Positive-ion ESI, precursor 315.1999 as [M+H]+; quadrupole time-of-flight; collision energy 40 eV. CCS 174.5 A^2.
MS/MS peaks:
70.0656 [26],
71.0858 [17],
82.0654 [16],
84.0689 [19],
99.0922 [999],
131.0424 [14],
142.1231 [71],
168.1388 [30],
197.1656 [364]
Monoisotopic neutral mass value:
314.1918
The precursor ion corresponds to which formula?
C15H25F2N4O+
Annotate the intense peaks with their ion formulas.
197.1656 C11H21N2O+, 168.1388 C10H18NO+, 142.1231 C8H16NO+, 99.0922 C5H11N2+
Give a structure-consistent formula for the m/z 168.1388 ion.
C10H18NO+
The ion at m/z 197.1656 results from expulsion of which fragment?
C4H4F2N2
Predicted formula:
C15H24F2N4O
DBE:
5
Does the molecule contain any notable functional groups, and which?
amide; tertiary amine; piperazine; imidazole
Structure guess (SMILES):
CCC(C)CC(=O)N1CCN(Cc2nccn2C(F)F)CC1
